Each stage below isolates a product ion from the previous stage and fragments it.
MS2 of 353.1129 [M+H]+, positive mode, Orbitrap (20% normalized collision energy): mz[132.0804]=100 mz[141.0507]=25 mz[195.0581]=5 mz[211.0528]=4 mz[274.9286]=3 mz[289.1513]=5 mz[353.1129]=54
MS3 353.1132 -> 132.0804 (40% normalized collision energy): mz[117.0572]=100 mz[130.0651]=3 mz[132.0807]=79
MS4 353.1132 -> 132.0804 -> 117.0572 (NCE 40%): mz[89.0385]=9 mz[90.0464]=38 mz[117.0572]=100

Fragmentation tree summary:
C17H19F2N2O2S+ -(C8H9F2NO2S)-> C9H10N+ -(CH3)-> C8H7N+
Q: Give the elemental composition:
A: C17H18F2N2O2S
Q: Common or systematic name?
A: 1-[4-(difluoromethyl)phenyl]-N-{[1-(pyridin-2-yl)cyclopropyl]methyl}methanesulfonamide
Q: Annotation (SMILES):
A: O=S(=O)(Cc1ccc(C(F)F)cc1)NCC1(c2ccccn2)CC1
